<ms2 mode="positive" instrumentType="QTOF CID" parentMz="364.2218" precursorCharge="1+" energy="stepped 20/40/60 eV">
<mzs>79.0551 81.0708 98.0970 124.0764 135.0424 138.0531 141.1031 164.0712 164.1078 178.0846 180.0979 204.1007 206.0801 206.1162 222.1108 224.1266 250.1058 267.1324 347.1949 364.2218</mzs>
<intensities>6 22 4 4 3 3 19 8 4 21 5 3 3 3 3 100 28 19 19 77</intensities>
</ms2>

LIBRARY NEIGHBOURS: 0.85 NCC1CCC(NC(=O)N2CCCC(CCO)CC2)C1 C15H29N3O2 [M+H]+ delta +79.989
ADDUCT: [M+H]+
CANDIDATE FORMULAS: C10H28F3N9S (+1.3 ppm), C18H32F2NO2P (+1.8 ppm), C17H28F3N3O2 (+3.2 ppm), C19H35ClFNS (-4.8 ppm), C12H29ClF3N7 (+5.6 ppm); 31 CHNOPSFCl formulas within 10 ppm
FORMULA: C17H28F3N3O2
SMILES: C1(NC(=O)N2CCC(C(F)(F)F)C3(CCOCC3)C2)CCC(CN)C1
NAME: N-[3-(aminomethyl)cyclopentyl]-5-(trifluoromethyl)-9-oxa-2-azaspiro[5.5]undecane-2-carboxamide
